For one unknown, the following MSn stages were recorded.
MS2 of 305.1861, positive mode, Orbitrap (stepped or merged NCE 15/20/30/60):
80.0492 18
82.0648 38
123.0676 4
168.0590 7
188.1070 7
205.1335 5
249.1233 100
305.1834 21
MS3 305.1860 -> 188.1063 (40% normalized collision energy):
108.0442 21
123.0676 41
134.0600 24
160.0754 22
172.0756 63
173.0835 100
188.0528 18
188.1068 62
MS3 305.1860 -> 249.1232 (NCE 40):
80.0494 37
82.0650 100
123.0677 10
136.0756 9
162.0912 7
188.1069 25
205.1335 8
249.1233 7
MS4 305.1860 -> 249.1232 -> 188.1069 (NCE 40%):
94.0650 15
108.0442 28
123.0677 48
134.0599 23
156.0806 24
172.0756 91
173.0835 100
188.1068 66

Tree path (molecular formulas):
C17H25N2O3+ -(C5H11NO2)-> C12H14NO+
C17H25N2O3+ -(C4H8)-> C13H17N2O3+ -(CH3NO2)-> C12H14NO+
1. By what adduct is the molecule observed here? [M+H]+
2. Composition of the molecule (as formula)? C17H24N2O3
3. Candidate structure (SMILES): COc1ccccc1N1CC2CC1CN2C(=O)OC(C)(C)C
